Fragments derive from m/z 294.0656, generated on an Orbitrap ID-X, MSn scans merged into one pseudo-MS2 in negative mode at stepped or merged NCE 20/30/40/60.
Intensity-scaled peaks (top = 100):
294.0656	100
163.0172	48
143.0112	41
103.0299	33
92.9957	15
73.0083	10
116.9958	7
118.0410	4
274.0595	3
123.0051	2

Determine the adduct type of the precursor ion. [M-H]-. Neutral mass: 295.0733. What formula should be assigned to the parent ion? C14H8F4N3-. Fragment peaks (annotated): 274.0595 C14H7F3N3-; 163.0172 C7H3F4-; 143.0112 C7H2F3-; 118.0410 C6H4N3-; 103.0299 C6H3N2-; 73.0083 C6H-. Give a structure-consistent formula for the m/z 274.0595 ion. C14H7F3N3-. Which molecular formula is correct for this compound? C14H9F4N3. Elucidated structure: N#Cc1ccc(NCc2cc(F)cc(C(F)(F)F)c2)cn1.
